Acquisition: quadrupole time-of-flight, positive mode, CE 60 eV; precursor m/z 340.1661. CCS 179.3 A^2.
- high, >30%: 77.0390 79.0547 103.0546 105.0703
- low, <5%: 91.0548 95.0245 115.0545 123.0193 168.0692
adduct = [M+H]+
candidate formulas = C19H21N3O3 (+1.6 ppm), C19H21F4N (-6.5 ppm), C14H27FNO5P (-6.7 ppm); 44 CHNOPSFCl formulas within 10 ppm
formula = C19H21N3O3
fragments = 105.0703 C8H9+; 103.0546 C8H7+; 79.0547 C6H7+; 77.0390 C6H5+
diagnostic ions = 77.0390 = phenyl
smiles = O=C(O)c1cnc(C(=O)N(CCc2ccccc2)C2CCCC2)cn1
